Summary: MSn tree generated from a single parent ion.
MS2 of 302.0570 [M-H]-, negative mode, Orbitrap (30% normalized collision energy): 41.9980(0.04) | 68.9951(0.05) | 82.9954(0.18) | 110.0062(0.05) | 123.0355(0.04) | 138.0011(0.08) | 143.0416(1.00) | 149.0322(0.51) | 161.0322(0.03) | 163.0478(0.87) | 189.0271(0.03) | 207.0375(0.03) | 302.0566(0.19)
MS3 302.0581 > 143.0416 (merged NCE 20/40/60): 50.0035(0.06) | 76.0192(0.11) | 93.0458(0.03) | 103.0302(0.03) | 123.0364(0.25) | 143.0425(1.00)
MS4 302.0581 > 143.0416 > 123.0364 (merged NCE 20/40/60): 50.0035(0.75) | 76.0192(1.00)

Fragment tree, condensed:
C12H11F3N3OS- -(C6H6FNOS)-> C6H5F2N2- -(FH)-> C6H4FN2-
Which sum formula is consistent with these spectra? C12H12F3N3OS. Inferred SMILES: Cc1cc(C(F)(F)F)nn1CC(=O)NCc1cccs1.
